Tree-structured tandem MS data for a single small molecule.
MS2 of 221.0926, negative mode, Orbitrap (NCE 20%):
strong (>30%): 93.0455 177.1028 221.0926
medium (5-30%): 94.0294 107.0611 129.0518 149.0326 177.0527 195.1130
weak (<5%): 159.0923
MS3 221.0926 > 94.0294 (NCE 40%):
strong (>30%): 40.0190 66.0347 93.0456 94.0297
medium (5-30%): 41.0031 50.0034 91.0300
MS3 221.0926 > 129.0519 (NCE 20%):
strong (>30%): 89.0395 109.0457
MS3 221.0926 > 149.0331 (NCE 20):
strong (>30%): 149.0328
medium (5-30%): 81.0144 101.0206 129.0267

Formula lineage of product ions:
C11H13N2O3- -(C6H9NO2)-> C5H4NO-
{"adduct": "[M-H]-", "formula": "C11H14N2O3", "smiles": "O=C(O)c1ccnc(N2CCCC2CO)c1"}
